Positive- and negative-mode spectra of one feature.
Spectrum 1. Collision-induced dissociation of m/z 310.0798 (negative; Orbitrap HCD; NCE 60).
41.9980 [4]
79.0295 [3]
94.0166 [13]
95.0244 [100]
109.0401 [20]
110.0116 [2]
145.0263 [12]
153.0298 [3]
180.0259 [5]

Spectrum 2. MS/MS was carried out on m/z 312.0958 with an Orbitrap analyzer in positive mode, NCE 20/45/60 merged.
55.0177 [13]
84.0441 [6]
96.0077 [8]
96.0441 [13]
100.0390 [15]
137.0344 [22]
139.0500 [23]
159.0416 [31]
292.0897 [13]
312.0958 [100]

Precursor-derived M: 311.0871 from 310.0798 as [M-H]-; 311.0885 from 312.0958 as [M+H]+.
{"formula": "C14H12F3N3O2", "fragments": "from the [M-H]- precursor, 145.0263 C7H4F3-, 109.0401 C5H5N2O-, 95.0244 C4H3N2O-, 94.0166 C4H2N2O-, 41.9980 CNO-", "smiles": "COc1ncc(C(=O)NCc2ccc(C(F)(F)F)cc2)cn1", "name": "2-METHOXY-N-{[4-(TRIFLUOROMETHYL)PHENYL]METHYL}PYRIMIDINE-5-CARBOXAMIDE"}
